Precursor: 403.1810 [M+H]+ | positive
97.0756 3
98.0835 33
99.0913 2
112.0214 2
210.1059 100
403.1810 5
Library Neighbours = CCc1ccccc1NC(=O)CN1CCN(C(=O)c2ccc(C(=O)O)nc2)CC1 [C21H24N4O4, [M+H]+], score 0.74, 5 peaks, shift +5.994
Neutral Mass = 402.1726
Candidate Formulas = C22H27ClF4 (0.0 ppm), C20H24ClFN6 (+0.6 ppm), C20H26N4O3S (+2.9 ppm), C16H30F3N2O2PS (+4.9 ppm); 62 CHNOPSFCl formulas within 5 ppm
Formula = C20H26N4O3S
Fragments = 210.1059 C10H16N3S+, 98.0835 C5H10N2+, 97.0756 C5H9N2+
Smiles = CCOC(=O)c1ccccc1NC(=O)CN1CCN(Cc2csc(C)n2)CC1
Instrument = Orbitrap ID-X
Collision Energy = NCE 30%
